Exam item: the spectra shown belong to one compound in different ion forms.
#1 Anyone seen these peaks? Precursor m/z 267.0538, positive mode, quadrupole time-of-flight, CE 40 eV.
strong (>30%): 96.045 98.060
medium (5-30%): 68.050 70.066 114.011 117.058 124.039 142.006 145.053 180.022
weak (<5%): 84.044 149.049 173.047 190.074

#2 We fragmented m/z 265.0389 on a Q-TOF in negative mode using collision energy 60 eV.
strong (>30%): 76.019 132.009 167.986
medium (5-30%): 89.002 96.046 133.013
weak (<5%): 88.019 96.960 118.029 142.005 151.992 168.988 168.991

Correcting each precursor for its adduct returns 266.0465 from 267.0538 as [M+H]+, 266.0462 from 265.0389 as [M-H]-.
Determine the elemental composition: C12H11ClN2O3
Which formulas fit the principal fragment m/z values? from the [M+H]+ precursor, 124.039 C6H6NO2+, 98.060 C5H8NO+, 96.045 C5H6NO+, 70.066 C4H8N+, 68.050 C4H6N+
Structure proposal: c1(C(=O)Nc2ccc(Cl)cc2O)oc(C)nc1C
Name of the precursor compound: N-(4-chloro-2-hydroxyphenyl)-2,4-dimethyl-1,3-oxazole-5-carboxamide
